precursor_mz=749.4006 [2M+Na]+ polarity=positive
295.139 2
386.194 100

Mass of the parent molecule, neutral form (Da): 363.2059. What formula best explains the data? C21H25N5O. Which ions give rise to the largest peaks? 386.194 C21H25N5NaO+. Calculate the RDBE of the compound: 12. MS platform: Bruker timsTOF Pro 2. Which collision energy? 60 eV. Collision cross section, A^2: 277.4.
